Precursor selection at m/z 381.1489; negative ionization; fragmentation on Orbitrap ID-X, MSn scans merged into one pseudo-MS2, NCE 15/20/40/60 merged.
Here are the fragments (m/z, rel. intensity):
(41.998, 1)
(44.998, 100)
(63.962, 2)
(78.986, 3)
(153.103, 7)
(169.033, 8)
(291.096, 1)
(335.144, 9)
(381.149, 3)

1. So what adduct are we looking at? [M+HCOO]-
2. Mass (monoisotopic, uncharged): 336.1508
3. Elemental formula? C17H24N2O3S
4. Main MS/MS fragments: 335.144 C17H23N2O3S-; 169.033 C8H9O2S-; 153.103 C8H13N2O-
5. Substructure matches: amide; sulfone; secondary amine; benzene ring; pyrrolidine
6. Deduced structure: c1(S(C)(=O)=O)ccccc1CCNC(=O)C12CCCC1NCC2
